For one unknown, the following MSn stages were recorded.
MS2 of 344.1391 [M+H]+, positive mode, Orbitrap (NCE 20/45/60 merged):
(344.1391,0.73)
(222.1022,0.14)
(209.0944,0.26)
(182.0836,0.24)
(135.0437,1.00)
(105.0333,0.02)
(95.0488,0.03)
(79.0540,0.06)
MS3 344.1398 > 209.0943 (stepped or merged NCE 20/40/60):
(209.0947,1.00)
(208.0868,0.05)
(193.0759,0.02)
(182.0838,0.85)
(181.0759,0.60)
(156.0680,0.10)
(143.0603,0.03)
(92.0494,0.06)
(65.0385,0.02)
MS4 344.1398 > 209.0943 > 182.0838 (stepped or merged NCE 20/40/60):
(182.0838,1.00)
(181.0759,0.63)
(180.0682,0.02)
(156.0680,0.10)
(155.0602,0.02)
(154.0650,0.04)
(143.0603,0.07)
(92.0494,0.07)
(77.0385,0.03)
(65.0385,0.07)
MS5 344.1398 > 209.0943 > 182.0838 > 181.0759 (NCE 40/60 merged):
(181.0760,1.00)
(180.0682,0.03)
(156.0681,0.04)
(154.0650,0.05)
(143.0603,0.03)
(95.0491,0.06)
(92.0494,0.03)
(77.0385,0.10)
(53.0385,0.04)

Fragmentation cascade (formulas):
C21H18N3O2+ -(C8H7O2)-> C13H11N3+ -(CHN)-> C12H10N2+ -(H)-> C12H9N2+
Q: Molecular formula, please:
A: C21H17N3O2
Q: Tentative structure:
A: c12ccccc1[nH]c(-c1cccc(NCc3ccc4c(c3)OCO4)c1)n2
